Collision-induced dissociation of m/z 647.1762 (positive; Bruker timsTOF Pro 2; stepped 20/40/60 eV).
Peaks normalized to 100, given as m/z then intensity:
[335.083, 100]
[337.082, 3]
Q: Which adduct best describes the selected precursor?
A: [2M+Na]+
Q: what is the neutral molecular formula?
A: C17H16N2O2S
Q: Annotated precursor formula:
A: C34H32N4NaO4S2+
